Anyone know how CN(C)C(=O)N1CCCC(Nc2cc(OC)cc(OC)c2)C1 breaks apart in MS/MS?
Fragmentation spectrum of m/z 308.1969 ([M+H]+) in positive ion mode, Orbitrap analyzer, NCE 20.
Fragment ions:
above 30% of base peak: 155.118 [C8H15N2O+],263.139 [C14H19N2O3+],308.197 [C16H26N3O3+]. 5-30%: 72.044 [C3H6NO+],101.071 [C4H9N2O+],110.060 [C6H8NO+]. below 5%: 84.081 [C5H10N+],245.129 [C14H17N2O2+].
